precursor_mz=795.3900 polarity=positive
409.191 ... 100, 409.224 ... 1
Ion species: [2M+Na]+
Exact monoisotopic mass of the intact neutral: 386.2006
What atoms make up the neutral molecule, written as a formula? C22H27FN2O3
MS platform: Bruker timsTOF Pro 2
CE: stepped 20/40/60 eV
CCS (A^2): 279.1
